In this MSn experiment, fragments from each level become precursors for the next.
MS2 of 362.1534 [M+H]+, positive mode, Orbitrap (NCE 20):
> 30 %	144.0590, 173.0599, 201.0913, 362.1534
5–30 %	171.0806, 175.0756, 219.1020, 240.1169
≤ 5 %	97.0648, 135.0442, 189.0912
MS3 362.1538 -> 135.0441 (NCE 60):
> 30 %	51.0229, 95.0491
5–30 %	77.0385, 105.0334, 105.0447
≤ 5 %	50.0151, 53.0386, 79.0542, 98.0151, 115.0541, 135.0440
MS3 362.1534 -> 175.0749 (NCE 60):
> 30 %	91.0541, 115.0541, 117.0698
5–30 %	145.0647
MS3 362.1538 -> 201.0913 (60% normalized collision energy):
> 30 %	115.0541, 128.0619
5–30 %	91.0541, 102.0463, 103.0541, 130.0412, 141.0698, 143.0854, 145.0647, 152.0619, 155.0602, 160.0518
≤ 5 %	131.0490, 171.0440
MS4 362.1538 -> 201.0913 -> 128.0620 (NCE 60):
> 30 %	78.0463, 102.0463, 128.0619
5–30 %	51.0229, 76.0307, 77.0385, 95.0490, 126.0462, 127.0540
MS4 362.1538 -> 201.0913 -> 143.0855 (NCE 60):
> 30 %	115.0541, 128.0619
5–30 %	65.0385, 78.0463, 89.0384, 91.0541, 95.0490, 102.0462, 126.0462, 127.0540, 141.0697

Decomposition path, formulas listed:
C18H24N3O3S+ -(C10H17N3OS)-> C8H7O2+
C18H24N3O3S+ -(C7H13N3OS)-> C11H11O2+
C18H24N3O3S+ -(C5H11N3OS)-> C13H13O2+ -(C3H5O2)-> C10H8+
C18H24N3O3S+ -(C5H11N3OS)-> C13H13O2+ -(C2H2O2)-> C11H11+
Q: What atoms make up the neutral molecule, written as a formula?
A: C18H23N3O3S
Q: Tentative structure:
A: CCCc1nsc(NCC2(c3ccc4c(c3)OCO4)CCOCC2)n1
